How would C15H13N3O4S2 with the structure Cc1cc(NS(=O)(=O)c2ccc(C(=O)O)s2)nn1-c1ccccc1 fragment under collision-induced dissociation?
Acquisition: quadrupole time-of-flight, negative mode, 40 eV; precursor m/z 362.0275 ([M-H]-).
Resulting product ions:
strong (>30%): 82.996 [C4H3S-] 126.986 [C5H3O2S-] 146.957 [C4H3O2S2-] 157.078 [C10H9N2-] 172.088 [C10H10N3-]
medium (5-30%): 97.983 135.021 171.079
Ion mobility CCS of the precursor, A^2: 246.3
